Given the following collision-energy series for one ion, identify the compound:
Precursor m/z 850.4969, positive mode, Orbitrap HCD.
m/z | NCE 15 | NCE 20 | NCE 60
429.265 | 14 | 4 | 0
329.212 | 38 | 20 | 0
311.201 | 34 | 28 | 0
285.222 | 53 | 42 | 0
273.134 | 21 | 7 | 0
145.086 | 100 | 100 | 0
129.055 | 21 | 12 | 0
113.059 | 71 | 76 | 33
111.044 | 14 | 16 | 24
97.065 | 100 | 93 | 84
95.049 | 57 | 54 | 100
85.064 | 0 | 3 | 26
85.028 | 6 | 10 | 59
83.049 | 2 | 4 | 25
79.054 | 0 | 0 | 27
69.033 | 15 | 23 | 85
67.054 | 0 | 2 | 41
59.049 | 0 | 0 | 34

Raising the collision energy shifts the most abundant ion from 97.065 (C6H9O+) to 95.049 (C6H7O+).
Which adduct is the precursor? [M+NH4]+
Annotate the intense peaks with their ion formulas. 429.265 C26H37O5+, 329.212 C21H29O3+, 311.201 C21H27O2+, 285.222 C20H29O+, 273.134 C13H21O6+, 145.086 C7H13O3+, 129.055 C6H9O3+, 113.059 C6H9O2+
Neutral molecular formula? C45H68O14
Class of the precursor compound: Steroid esters
Known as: Marsdenoside B
SMILES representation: CC=C(C)C(=O)OC1C2C3(C)CCC(OC4CC(OC)C(OC5OC(C)C(O)C(OC)C5O)C(C)O4)CC3CCC23OC32CCC(C(C)=O)C2(C)C1OC(=O)C(C)=CC
